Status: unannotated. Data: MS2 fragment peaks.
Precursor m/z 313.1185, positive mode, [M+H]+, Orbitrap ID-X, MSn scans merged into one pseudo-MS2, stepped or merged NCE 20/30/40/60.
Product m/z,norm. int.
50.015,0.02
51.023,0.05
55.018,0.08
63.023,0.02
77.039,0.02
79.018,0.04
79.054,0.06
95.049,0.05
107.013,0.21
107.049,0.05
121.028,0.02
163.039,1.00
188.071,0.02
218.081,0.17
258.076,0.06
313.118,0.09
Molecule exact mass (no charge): 312.1110
Determine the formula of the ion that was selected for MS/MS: C17H17N2O4+
Which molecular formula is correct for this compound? C17H16N2O4
Unsaturation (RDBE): 11
Which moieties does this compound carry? amide, benzene ring, pyridine
Best-matching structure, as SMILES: O=C(c1cccc2c1OCCO2)N1CC(Oc2ccncc2)C1
